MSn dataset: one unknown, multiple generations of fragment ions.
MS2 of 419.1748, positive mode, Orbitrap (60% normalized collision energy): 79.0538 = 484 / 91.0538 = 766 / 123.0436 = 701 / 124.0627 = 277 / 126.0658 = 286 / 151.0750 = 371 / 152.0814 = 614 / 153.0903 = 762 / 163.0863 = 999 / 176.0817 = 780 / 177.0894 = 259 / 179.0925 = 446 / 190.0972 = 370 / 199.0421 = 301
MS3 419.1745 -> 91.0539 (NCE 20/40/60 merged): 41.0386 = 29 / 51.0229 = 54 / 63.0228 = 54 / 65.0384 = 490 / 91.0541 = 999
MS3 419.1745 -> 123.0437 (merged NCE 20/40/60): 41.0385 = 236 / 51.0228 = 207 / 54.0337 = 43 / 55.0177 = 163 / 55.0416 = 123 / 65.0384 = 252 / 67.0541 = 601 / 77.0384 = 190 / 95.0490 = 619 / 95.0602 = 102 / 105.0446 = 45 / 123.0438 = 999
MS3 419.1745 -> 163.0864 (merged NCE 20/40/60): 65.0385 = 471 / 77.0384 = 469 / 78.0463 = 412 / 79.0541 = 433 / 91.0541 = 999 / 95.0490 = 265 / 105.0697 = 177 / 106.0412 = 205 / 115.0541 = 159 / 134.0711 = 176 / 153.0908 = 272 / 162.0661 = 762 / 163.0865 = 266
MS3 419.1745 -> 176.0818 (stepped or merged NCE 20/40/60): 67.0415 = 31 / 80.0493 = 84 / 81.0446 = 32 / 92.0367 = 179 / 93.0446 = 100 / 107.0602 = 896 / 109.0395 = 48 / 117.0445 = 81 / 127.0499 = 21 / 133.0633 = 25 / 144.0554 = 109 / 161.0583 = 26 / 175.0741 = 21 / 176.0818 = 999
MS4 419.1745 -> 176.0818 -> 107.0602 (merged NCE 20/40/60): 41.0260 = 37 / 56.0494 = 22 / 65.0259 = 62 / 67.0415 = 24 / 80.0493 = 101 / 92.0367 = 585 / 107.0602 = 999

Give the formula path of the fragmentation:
C20H27N4O4S+ -(C13H20N4O4S)-> C7H7+
C20H27N4O4S+ -(C11H16N2O3S)-> C9H11N2O+
C20H27N4O4S+ -(C11H17NO3S)-> C9H10N3O+ -(C3H3NO)-> C6H7N2+
The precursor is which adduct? [M+H]+. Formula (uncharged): C20H26N4O4S. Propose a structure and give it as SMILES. CCOc1ccc(S(=O)(=O)N2CC3CN(c4nccc(OC)n4)CC3C2)cc1C.
